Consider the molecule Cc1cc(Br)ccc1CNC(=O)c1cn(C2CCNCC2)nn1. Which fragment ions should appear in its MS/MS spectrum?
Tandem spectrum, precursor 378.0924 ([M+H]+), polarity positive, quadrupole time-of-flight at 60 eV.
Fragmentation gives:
dominant (above 30% of base peak): [84.0815 [C5H10N+] 104.0629 [C8H8+] 182.9809 [C8H8Br+]]
intermediate (5-30%): [78.0470 80.0507 82.0655 [C5H8N+] 103.0547 [C8H7+] 116.0622]
minor (below 5%): [123.0927 130.0653 [C9H8N+] 131.0742 [C9H9N+] 143.0722]
CCS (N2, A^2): 198.0
